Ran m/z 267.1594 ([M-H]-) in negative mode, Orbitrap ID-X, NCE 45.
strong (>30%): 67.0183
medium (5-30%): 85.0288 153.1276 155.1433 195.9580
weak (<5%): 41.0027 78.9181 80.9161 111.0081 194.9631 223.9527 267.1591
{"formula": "C15H24O4", "smiles": "CC1CCC(C(C)C)C(OC(=O)C2CC2C(=O)O)C1"}
